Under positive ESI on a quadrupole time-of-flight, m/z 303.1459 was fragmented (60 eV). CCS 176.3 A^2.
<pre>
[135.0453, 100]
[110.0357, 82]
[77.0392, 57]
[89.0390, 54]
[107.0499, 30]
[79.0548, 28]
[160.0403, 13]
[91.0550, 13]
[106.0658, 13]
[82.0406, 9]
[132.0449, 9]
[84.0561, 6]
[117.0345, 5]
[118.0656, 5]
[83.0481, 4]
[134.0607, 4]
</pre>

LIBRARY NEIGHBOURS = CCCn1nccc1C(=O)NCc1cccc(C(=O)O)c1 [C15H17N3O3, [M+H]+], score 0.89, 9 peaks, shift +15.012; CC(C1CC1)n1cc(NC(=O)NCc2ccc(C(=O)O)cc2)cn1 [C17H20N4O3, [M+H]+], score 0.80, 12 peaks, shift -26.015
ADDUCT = [M+H]+
CANDIDATE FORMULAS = C9H24Cl2N6O (-0.8 ppm), C15H18N4O3 (+2.4 ppm), C13H23N2O4P (-3.0 ppm), C15H21ClF2N2 (+8.2 ppm); 32 CHNOPSFCl formulas within 10 ppm
FORMULA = C15H18N4O3
DIAGNOSTIC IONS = 91.0550 = benzyl/tropylium, 77.0392 = phenyl
GROUPS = carboxylic acid; urea; benzene ring; pyrazole
SMILES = CC(C)n1cc(NC(=O)NCc2cccc(C(=O)O)c2)cn1
